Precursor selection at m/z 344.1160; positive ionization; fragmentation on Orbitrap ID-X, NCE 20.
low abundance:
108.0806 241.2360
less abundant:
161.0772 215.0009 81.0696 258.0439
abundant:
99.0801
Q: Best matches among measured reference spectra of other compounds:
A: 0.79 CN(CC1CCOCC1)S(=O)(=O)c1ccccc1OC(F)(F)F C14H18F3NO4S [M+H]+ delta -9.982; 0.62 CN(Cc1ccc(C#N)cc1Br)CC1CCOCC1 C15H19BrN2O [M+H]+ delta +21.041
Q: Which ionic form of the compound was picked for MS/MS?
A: [M+H]+
Q: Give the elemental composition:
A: C15H21NO6S
Q: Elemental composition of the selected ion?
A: C15H22NO6S+
Q: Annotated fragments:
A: 258.0439 C10H12NO5S+, 215.0009 C8H7O5S+, 108.0806 C7H10N+, 99.0801 C6H11O+, 81.0696 C6H9+
Q: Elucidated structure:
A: CN(CC1CCOCC1)S(=O)(=O)c1ccc(OCC(=O)O)cc1
